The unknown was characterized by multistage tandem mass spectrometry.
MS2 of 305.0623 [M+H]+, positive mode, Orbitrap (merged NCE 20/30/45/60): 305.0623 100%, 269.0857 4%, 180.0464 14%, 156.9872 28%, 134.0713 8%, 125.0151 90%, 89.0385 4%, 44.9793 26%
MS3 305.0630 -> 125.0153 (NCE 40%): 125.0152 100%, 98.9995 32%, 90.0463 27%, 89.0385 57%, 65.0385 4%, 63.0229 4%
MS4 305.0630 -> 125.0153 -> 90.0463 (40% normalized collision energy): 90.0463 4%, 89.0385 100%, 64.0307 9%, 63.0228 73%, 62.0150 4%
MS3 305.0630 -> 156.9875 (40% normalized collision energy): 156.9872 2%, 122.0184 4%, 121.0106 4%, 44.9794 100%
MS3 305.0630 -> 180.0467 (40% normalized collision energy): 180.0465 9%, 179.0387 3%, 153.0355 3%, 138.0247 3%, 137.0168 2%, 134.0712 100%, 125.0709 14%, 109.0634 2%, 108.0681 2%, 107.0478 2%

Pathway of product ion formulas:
C14H14ClN4S+ -(C7H8N4S)-> C7H6Cl+ -(Cl)-> C7H6+
C14H14ClN4S+ -(C7H8N4)-> C7H6ClS+
C14H14ClN4S+ -(C7H6Cl)-> C7H8N4S+
1. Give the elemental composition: C14H13ClN4S
2. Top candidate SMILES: Cc1cc(C)n2c(SCc3ccccc3Cl)nnc2n1
